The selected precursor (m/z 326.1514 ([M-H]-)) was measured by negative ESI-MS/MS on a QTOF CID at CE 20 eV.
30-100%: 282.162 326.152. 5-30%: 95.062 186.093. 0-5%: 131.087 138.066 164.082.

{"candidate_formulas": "C18H21N3O3 (+1.2 ppm), C17H26ClNO3 (-4.4 ppm), C12H23F2N3O5 (-5.8 ppm), C11H18FN9O2 (+5.9 ppm); 38 CHNOPSFCl formulas within 10 ppm", "formula": "C18H21N3O3", "neutral_losses": "CO2 (carbon dioxide) to 282.162", "groups": "carboxylic acid, amide, benzene ring, piperidine, pyrazole", "smiles": "OC(=O)c1ccccc1C1CCN(C(=O)c2ccn(CC)n2)CC1"}
